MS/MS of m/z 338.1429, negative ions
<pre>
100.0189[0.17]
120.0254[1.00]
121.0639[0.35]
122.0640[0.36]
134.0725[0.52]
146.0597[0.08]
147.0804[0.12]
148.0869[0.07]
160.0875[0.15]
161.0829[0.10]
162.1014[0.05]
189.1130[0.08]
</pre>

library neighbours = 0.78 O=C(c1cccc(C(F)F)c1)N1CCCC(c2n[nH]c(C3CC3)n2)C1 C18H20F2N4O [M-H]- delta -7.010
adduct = [M-H]-
formula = C18H18FN5O
groups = amide; nitrile; benzene ring; piperidine; aryl fluoride
smiles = N#Cc1c(F)cccc1C(=O)N1CCCC(c2n[nH]c(C3CC3)n2)C1
instrument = Bruker timsTOF Pro 2
collision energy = 60 eV
ccs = 177.2
